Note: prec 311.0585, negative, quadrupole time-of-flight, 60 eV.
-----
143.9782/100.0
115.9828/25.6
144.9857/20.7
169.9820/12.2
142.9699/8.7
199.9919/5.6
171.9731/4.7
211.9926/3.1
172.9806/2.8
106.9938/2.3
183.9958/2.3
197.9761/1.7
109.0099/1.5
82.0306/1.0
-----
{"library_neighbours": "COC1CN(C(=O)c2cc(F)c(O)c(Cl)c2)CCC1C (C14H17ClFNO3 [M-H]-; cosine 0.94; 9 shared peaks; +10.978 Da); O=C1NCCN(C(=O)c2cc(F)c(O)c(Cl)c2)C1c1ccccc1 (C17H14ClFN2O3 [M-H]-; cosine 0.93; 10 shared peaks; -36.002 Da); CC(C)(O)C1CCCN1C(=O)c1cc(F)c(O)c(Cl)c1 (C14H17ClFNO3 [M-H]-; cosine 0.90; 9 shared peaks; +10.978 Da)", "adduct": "[M-H]-", "candidate_formulas": "C8H17N4O5PS (+0.2 ppm), C10H12N6O4S (+5.5 ppm), C14H14ClFN2O3 (-6.2 ppm), C17H12O6 (+7.7 ppm); 73 CHNOPSFCl formulas within 10 ppm", "formula": "C14H14ClFN2O3", "groups": "amide, lactam, phenol, benzene ring, piperazine, aryl fluoride, aryl chloride", "smiles": "N1(C2CC2)CCN(C(=O)c2cc(F)c(O)c(Cl)c2)CC1=O"}
